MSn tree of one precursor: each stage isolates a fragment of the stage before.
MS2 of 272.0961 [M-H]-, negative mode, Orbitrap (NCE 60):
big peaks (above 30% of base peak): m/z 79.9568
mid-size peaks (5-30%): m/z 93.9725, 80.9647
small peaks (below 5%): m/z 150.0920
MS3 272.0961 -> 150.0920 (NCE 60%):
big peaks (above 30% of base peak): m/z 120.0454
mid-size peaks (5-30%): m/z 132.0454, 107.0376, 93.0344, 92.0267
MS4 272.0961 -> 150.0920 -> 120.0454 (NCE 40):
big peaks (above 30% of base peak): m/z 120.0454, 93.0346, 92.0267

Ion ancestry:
C12H18NO4S- -(C3H6O3S)-> C9H12NO- -(C2H6)-> C7H6NO-
1. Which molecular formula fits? C12H19NO4S
2. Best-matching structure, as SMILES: CCN(CCCS(=O)(=O)O)c1cccc(OC)c1
